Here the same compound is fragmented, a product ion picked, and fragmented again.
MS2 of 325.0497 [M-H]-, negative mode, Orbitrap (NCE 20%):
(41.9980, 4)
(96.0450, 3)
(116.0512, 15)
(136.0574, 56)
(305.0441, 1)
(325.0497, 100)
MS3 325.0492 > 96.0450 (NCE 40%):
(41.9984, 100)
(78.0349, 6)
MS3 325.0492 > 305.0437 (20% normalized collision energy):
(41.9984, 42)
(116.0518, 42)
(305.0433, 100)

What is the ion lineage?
C11H15F2N2O3S2- -(C6H9F2NO2S2)-> C5H6NO-
C11H15F2N2O3S2- -(FH)-> C11H14FN2O3S2-
Molecular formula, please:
C11H16F2N2O3S2
Compound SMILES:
Cc1ncsc1CCS(=O)(=O)NC(=O)C(C)C(C)(F)F
